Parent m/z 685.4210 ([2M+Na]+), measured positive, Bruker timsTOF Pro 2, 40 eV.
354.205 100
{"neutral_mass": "331.2147", "formula": "C20H29NO3"}
